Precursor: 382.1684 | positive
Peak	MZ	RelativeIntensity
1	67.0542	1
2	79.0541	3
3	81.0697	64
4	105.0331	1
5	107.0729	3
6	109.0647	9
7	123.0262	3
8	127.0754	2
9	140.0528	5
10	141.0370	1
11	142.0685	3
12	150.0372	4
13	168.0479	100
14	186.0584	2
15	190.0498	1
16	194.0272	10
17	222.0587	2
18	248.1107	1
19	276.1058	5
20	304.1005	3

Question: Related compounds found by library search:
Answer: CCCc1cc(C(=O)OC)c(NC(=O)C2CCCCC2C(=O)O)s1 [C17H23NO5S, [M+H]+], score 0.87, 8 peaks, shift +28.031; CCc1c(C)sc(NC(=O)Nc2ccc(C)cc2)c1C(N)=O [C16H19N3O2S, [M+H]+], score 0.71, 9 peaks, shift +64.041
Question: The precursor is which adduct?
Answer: [M+H]+
Question: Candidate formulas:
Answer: C19H27NO5S (+0.3 ppm), C14H28ClN5O3S (+2.6 ppm), C12H21F6N5O2 (+3.1 ppm); 40 CHNOPSFCl formulas within 5 ppm
Question: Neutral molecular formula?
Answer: C19H27NO5S
Question: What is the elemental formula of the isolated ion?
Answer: C19H28NO5S+
Question: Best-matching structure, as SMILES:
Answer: CCc1c(C)sc(NC(=O)C2CCCCC2C(=O)O)c1C(=O)OC(C)C
Question: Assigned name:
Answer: 2-({[4-ethyl-3-(isopropoxycarbonyl)-5-methyl-2-thienyl]amino}carbonyl)cyclohexanecarboxylic acid
Question: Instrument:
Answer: Orbitrap ID-X
Question: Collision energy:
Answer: NCE 60
